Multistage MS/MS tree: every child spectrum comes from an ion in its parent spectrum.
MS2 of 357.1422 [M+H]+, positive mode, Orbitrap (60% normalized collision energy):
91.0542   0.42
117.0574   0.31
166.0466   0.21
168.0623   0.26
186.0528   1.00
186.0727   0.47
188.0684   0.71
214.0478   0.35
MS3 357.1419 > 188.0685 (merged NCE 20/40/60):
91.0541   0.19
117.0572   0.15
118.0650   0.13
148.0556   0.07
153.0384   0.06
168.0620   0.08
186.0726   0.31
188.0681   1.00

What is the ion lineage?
C17H20F3N2O3+ -(C8H11NO3)-> C9H9F3N+
Top-ranked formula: C17H19F3N2O3
Structure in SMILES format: O=C(O)CC1CCCN(C(=O)c2cc(C3CC3)nc(C(F)(F)F)c2)C1
